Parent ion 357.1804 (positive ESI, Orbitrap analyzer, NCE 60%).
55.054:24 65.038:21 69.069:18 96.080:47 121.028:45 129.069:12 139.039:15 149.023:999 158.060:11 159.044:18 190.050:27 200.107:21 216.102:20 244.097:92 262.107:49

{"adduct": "[M+H]+", "formula": "C20H24N2O4", "precursor_ion": "C20H25N2O4+", "fragments": "244.097 C14H14NO3+; 121.028 C7H5O2+; 96.080 C6H10N+", "smiles": "O=C1CCCCCN1C(=O)c1cccc(C(=O)N2CCCCCC2=O)c1"}
